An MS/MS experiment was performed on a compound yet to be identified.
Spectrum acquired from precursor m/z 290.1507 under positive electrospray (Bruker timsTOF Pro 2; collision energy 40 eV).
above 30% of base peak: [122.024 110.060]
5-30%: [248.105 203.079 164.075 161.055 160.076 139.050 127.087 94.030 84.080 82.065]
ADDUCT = [M+H-CH3OH]+
FORMULA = C16H23N3O4
SMILES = COCC1(C(N)=O)CCCN1C(=O)c1cccnc1OC(C)C
